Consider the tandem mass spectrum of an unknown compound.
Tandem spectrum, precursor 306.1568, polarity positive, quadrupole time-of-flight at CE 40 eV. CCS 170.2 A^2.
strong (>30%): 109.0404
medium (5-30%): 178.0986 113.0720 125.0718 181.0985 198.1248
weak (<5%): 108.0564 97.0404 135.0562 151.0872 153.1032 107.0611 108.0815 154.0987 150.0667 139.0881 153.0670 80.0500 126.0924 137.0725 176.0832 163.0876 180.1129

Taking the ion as [M+H]+, the neutral mass is 306.1568 - 1.0073 = 305.1495 Da.
My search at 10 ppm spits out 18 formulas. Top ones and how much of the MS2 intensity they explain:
C11H20FN5O4 -1.3 ppm, 99%
C14H19N5O3 +2.4 ppm, 100%
C12H24N3O4P -3.0 ppm, 99%
C9H20ClN9O +5.2 ppm, 99%
C9H17F2N9O -9.5 ppm, 92%
Fragment-based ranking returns C14H19N5O3; error = +2.4 ppm, RDBE = 8.
How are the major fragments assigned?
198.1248 C9H16N3O2+, loss of C5H4N2O
181.0985 C9H13N2O2+, loss of C5H7N3O
178.0986 C9H12N3O+, loss of C5H8N2O2
125.0718 C6H9N2O+, loss of C8H11N3O2
113.0720 C5H9N2O+, loss of C9H11N3O2
109.0404 C5H5N2O+, loss of C9H15N3O2
108.0564 C5H6N3+, loss of C9H14N2O3
The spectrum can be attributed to N-[(3S,4S)-4-[(1-ethyl-1H-pyrazol-4-yl)oxy]oxolan-3-yl]-4-methyl-1H-pyrazole-3-carboxamide, C14H19N5O3, CCn1cc(OC2COCC2NC(=O)c2n[nH]cc2C)cn1.
